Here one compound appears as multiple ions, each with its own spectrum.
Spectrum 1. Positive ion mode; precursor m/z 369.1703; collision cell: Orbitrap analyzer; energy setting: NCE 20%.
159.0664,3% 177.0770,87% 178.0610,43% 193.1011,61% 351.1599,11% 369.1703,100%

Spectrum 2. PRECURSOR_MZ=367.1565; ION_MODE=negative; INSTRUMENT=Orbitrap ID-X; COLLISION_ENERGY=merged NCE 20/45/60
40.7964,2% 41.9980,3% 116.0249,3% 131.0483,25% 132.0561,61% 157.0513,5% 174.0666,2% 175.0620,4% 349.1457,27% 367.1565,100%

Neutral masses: 368.1630 from 369.1703 as [M+H]+, 368.1638 from 367.1565 as [M-H]-.
formula	C23H20N4O
fragments	from the [M-H]- precursor, 349.1457 C23H17N4-, 175.0620 C8H7N4O-, 157.0513 C8H5N4-, 132.0561 C7H6N3-, 131.0483 C7H5N3-
smiles	Cc1nc2nccc(C(=O)N3CCc4ccccc4C3c3ccccc3)c2[nH]1
